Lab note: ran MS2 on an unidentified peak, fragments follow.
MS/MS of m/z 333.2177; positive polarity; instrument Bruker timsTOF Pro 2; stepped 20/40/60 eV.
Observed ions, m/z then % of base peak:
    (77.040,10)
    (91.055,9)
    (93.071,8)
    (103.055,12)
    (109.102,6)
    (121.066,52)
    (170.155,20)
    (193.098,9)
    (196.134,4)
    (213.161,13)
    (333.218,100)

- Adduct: [M+H]+
- Elemental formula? C19H28N2O3
- Substructure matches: phenol, urea, benzene ring
- SMILES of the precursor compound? CC(NC(=O)N1CC2(CCOCC2)C1C(C)C)c1cccc(O)c1
